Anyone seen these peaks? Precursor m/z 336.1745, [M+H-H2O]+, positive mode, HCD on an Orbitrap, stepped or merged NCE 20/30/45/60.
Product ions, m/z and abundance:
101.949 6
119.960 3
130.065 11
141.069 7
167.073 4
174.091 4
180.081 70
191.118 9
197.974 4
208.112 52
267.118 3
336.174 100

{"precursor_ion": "C25H22N+", "fragments": "208.112 C15H14N+, 180.081 C13H10N+, 167.073 C12H9N+, 141.069 C11H9+", "formula": "C25H23NO", "groups": "alcohol, secondary amine, benzene ring, pyrrolidine", "smiles": "OC(c1ccc2ccccc2c1)(c1ccc2ccccc2c1)C1CCCN1", "name": "(R)-DI-2-NAPHTHYLPROLINOL"}
